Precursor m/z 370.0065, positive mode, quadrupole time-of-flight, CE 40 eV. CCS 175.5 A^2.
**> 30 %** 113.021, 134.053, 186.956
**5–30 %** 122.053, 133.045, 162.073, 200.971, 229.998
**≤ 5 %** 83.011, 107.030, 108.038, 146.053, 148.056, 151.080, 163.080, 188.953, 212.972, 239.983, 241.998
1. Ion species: [M+H]+
2. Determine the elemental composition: C13H12BrF4NO2
3. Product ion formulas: 229.998 C9H10BrFN+; 200.971 C8H7BrF+; 186.956 C7H5BrF+; 162.073 C7H10F2NO+; 134.053 C9H7F+; 122.053 C8H7F+; 113.021 C3H4F3O+; 83.011 C2H2F3+
4. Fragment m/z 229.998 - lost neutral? C4H3F3O2
5. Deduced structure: O=C(COCC(F)(F)F)NC1CC1c1ccc(Br)c(F)c1
6. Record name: N-[(1R,2S)-2-(4-bromo-3-fluorophenyl)cyclopropyl]-2-(2,2,2-trifluoroethoxy)acetamide
